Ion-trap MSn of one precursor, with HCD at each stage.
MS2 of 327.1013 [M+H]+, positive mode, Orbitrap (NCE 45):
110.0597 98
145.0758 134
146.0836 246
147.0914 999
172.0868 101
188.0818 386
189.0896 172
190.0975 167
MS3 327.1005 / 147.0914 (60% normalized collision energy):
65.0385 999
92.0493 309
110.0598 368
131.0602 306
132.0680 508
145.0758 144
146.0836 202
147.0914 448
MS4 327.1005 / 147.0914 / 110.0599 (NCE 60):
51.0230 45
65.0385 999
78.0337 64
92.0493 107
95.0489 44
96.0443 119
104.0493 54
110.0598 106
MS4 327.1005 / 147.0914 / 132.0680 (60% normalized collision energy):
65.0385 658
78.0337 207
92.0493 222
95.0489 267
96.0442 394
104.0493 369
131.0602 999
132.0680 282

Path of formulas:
C17H16ClN4O+, minus C8H5ClN2O gives C9H11N2+, minus CH3 gives C8H8N2+
So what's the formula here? C17H15ClN4O. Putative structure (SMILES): Cc1ccc2nc(C)c(C(=O)NN=Cc3cccc(Cl)c3)n2c1. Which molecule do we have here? N'-(3-chlorobenzylidene)-2,6-dimethylimidazo[1,2-a]pyridine-3-carbohydrazide.
